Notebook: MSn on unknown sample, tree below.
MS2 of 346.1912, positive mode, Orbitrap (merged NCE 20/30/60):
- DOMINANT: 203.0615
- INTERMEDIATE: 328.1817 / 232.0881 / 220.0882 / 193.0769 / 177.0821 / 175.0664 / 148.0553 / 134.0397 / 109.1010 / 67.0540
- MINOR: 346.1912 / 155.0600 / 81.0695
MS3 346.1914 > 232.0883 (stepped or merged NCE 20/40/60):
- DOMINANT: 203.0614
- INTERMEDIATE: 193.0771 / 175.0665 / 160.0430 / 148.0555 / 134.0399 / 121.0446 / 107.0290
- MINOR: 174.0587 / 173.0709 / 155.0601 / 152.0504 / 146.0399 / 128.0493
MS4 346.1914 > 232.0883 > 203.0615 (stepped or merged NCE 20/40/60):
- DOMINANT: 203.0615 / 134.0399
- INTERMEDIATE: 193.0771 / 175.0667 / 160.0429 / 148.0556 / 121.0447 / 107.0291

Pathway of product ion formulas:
C19H25FN3O2+ -(C7H14O)-> C12H11FN3O+ -(CH3N)-> C11H8FN2O+
Q: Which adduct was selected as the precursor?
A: [M+H]+
Q: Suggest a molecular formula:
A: C19H24FN3O2
Q: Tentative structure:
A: Cn1cc(-c2ccc(F)c(C(=O)NCC3(C)CCCCC3O)c2)cn1
